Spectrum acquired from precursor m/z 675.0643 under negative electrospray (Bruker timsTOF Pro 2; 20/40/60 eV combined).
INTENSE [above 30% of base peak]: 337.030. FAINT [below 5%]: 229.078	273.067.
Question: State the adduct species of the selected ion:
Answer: [2M-H]-
Question: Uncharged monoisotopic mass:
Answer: 338.0373
Question: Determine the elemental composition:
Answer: C14H11FN2O5S
Question: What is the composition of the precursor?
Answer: C28H21F2N4O10S2-
Question: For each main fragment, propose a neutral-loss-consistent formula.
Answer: 337.030 C14H10FN2O5S-
Question: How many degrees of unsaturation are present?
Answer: 10
Question: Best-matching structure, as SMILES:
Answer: NC(=O)c1ccc(NS(=O)(=O)c2ccc(C(=O)O)cc2)c(F)c1
